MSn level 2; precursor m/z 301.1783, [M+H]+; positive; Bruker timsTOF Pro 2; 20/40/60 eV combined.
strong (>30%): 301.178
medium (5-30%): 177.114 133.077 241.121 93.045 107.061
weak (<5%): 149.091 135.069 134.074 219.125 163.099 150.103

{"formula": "C15H20N6O", "smiles": "Cn1cc(C2CN(c3cc(NC4CC4)ncn3)CCO2)cn1"}
